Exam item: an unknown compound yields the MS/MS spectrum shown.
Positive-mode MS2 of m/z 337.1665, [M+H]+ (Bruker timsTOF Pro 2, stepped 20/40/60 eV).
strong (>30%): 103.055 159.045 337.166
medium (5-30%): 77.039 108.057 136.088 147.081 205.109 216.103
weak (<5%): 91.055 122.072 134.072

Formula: C19H20N4O2
Groups: amide, aniline nitrogen, benzene ring, furan
Smiles: Cc1cccc2cc(C(=O)N3CCCN(c4cccnn4)CC3)oc12
Name: 1-(7-methyl-1-benzofuran-2-carbonyl)-4-(pyridazin-3-yl)-1,4-diazepane
